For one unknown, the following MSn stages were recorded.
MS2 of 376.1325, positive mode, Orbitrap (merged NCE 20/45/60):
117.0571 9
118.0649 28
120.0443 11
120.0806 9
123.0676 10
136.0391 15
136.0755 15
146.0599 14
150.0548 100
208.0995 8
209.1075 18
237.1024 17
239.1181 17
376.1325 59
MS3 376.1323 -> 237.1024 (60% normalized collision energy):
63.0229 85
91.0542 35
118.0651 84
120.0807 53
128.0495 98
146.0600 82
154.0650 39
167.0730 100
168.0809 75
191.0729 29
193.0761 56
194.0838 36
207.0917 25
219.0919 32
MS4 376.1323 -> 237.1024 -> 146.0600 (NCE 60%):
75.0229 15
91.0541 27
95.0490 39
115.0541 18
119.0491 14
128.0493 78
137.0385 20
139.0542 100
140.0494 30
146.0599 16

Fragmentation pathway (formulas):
C18H22N3O4S+ -(C3H9NO3S)-> C15H13N2O+ -(C6H5N)-> C9H8NO+
Q: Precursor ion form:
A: [M+H]+
Q: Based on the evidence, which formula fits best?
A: C18H21N3O4S
Q: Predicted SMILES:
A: CCNS(=O)(=O)c1ccc2c(c1)N(C(=O)Cc1ccc(OC)cn1)CC2
Q: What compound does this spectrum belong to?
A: N-ethyl-1-[2-(5-methoxypyridin-2-yl)acetyl]-2,3-dihydro-1H-indole-6-sulfonamide
